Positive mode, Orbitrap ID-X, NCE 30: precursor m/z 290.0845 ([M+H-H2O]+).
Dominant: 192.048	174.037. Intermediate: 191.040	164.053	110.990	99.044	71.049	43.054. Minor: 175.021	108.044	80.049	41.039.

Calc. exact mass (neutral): 307.0878
Possible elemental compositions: C15H17NO4S (-0.1 ppm), C9H16F3NO7 (-0.3 ppm), C18H14ClN3 (+0.5 ppm), C9H20Cl2FN3O3 (+4.0 ppm), C8H14F5N5S (-4.0 ppm); 26 CHNOPSFCl formulas within 5 ppm
What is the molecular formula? C15H17NO4S
Structure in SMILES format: O=C(NCC(O)c1ccc(-c2cccs2)o1)C1CCOC1
